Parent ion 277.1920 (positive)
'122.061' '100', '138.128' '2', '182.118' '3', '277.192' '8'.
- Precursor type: [M+H]+
- Which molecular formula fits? C16H24N2O2
- Main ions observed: 182.118 C10H16NO2+; 122.061 C7H8NO+
- Name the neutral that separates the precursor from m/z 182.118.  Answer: C6H9N
- Identify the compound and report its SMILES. Cc1ccc(C(=O)N2CCC(C3CCCO3)CC2)n1C
- Instrument: Bruker timsTOF Pro 2
- CE: 20 eV
- Collision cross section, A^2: 167.7
